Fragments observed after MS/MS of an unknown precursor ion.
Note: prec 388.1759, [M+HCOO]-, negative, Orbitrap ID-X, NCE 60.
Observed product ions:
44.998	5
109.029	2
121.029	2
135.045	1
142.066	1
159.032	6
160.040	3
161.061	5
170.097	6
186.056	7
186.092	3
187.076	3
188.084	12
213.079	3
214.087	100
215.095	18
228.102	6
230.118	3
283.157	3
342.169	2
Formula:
C20H25NO4
Predicted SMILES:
COc1ccc(C2(C#N)CCC(C(=O)O)CC2)cc1OC1CCCC1
Putative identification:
Cilomilast
